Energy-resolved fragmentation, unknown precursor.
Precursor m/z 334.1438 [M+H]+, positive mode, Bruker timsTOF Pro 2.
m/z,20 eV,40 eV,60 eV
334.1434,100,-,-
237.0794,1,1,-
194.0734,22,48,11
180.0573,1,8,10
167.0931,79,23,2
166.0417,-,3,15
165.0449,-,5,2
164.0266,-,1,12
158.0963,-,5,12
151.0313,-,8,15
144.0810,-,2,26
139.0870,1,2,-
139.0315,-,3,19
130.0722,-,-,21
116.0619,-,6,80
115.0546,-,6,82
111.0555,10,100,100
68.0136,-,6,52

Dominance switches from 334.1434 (C16H21ClN5O+) to 111.0555 (C5H7N2O+) across the collision energy range.
Which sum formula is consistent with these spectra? C16H20ClN5O. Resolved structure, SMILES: C1c2cccc(Cl)c2CCN1CCNC(=O)c1cn(CC)nn1.
